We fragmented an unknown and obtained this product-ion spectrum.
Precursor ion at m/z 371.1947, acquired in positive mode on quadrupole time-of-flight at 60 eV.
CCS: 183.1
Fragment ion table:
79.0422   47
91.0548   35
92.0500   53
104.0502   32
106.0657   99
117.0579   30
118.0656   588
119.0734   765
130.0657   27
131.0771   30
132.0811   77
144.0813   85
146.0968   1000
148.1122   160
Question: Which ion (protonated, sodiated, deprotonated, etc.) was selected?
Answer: [M+H]+
Question: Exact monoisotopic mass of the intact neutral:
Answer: 370.1868
Question: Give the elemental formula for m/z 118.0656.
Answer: C8H8N+
Question: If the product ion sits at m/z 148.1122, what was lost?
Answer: C9H12F3NO2
Question: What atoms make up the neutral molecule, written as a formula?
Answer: C19H25F3N2O2
Question: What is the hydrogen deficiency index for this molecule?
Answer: 7
Question: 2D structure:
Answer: CC(O)(C1CCN(C(=O)C2(c3cccnc3)CCCC2)CC1)C(F)(F)F
